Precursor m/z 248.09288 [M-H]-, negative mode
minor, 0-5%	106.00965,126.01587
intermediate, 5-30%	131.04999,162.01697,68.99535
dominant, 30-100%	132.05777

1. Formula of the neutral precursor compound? C13H15NO4
2. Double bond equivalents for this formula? 7
3. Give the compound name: 2-(4-methoxyphenyl)-1-methyl-5-oxopyrrolidine-3-carboxylic acid
4. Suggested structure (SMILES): COc1ccc(C2C(C(=O)O)CC(=O)N2C)cc1
5. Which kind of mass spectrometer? Orbitrap ID-X
6. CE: NCE 60
